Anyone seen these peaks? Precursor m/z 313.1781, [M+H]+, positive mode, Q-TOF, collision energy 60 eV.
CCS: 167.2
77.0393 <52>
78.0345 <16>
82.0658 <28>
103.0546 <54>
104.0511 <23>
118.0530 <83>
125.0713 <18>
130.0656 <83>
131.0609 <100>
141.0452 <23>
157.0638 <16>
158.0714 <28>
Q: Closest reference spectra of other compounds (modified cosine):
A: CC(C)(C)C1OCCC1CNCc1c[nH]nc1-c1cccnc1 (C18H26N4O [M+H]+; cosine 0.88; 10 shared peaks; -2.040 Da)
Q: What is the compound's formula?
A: C16H20N6O
Q: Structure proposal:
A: CN1C(=O)NC2CN(Cc3c[nH]nc3-c3cccnc3)CCC21
